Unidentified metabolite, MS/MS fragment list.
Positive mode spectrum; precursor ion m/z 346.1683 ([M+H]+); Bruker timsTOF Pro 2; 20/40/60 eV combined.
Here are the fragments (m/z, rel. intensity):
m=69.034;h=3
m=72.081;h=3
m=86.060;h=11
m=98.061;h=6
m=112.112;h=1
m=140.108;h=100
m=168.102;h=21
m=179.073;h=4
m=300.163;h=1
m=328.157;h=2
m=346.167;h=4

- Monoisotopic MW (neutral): 345.1601
- Which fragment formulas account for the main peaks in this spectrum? 179.073 C8H8FN4+; 168.102 C9H14NO2+; 140.108 C8H14NO+; 98.061 C5H8NO+; 86.060 C4H8NO+
- Neutral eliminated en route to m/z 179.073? C9H13NO2
- Molecular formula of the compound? C17H20FN5O2
- Which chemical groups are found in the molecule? amide, lactam, benzene ring, aryl fluoride
- SMILES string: CC(C)C(C(=O)Nc1nc(-c2ccccc2F)n[nH]1)N1CCCC1=O
- Name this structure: N-[3-(2-fluorophenyl)-1H-1,2,4-triazol-5-yl]-3-methyl-2-(2-oxopyrrolidin-1-yl)butanamide
